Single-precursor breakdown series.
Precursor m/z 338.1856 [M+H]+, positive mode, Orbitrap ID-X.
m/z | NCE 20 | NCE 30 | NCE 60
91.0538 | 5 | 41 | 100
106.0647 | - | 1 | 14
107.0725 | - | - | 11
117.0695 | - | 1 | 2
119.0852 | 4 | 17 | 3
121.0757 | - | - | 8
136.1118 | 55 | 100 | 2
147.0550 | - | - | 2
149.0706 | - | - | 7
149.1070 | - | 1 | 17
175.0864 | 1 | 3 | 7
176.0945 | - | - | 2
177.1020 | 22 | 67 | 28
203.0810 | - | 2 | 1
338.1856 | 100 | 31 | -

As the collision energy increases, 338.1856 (C20H24N3O2+) gives way to 91.0538 (C7H7+) as the dominant ion.
{"formula": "C20H23N3O2", "smiles": "CCN1C(=O)Cc2cc(NC(=O)NCCCc3ccccc3)ccc21"}
